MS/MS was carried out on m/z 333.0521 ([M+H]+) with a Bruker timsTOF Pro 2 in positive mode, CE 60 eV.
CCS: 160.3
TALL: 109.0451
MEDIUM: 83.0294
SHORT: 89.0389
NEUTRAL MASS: 332.0442
FORMULA: C13H11F3N2O3S
FRAGMENTS: 109.0451 C7H6F+
DIAGNOSTIC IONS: 109.0451 = fluorobenzyl
SMILES: O=S(=O)(Cc1cccc(F)c1)Nc1ncccc1OC(F)F
